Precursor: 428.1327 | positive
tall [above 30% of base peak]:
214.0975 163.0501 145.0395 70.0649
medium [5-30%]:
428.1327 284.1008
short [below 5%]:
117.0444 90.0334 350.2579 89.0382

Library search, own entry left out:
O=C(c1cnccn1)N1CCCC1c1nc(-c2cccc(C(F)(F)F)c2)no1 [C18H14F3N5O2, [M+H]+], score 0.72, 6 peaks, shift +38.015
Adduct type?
[M+H]+
Give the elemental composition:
C21H16F3N5O2
Give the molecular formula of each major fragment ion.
214.0975 C12H12N3O+, 145.0395 C8H5N2O+, 70.0649 C4H8N+
double_bond_equivalents:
15
Proposed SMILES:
O=C(c1n[nH]c2ccccc12)N1CCCC1c1nc(-c2cccc(C(F)(F)F)c2)no1
Structure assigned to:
3-(2-{3-[3-(TRIFLUOROMETHYL)PHENYL]-1,2,4-OXADIAZOL-5-YL}PYRROLIDINE-1-CARBONYL)-1H-INDAZOLE
Instrument:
Orbitrap ID-X
CE:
NCE 20/30/60 merged
